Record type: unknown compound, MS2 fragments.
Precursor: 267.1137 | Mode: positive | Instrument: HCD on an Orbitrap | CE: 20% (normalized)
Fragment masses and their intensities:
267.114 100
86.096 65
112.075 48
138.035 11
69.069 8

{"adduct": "[M+H]+", "formula": "C13H15FN2O3", "name": "3-fluoro-4-[(piperidine-1-carbonyl)amino]benzoic acid", "smiles": "O=C(O)c1ccc(NC(=O)N2CCCCC2)c(F)c1"}
